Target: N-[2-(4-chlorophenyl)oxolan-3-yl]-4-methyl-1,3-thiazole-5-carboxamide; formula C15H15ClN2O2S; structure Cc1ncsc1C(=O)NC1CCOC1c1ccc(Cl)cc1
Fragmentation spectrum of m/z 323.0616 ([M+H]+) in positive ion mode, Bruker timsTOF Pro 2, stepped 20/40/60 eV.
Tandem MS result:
{70.995, 8}
{73.011, 16}
{98.006, 6} C4H4NS+
{99.014, 4} C4H5NS+
{100.022, 58} C4H6NS+
{123.056, 6}
{125.016, 7} C7H6Cl+
{126.001, 27} C5H4NOS+
{127.054, 3} C10H7+
{128.062, 5} C10H8+
{130.066, 17} C9H8N+
{143.028, 19} C5H7N2OS+
{163.032, 3} C10H8Cl+
{168.058, 4} C9H11ClN+
{180.058, 5} C10H11ClN+
{293.051, 4} C14H14ClN2OS+
{305.051, 11} C15H14ClN2OS+
{323.062, 100} C15H16ClN2O2S+
CCS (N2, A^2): 178.9
